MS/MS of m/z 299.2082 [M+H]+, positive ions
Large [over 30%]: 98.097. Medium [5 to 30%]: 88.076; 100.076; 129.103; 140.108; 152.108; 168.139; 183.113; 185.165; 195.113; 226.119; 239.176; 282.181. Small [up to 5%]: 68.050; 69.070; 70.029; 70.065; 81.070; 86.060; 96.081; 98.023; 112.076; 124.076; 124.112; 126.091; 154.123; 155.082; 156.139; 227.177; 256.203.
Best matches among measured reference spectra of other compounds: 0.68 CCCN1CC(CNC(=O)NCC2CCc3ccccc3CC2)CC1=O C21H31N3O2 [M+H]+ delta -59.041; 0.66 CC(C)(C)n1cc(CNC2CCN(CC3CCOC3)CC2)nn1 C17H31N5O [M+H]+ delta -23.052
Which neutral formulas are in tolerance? C14H26N4O3 (+1.5 ppm), C11H27FN4O4 (-2.4 ppm), C9H27ClN8O (+4.3 ppm), C8H27N8O2P (+4.9 ppm), C12H23FN8 (-6.9 ppm); 9 CHNOPSFCl formulas within 10 ppm
Which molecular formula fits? C14H26N4O3
Assign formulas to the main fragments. 239.176 C13H23N2O2+; 195.113 C10H15N2O2+; 185.165 C10H21N2O+; 183.113 C9H15N2O2+; 152.108 C9H14NO+; 129.103 C6H13N2O+; 98.097 C6H12N+; 88.076 C4H10NO+
Identify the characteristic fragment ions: 100.076 = methylene-morpholinium
Structure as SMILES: CCC1CN(C(=O)CCNC(N)=O)CC1N1CCOCC1
Which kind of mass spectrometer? Bruker timsTOF Pro 2
Which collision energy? 40 eV
Collision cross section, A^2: 163.5
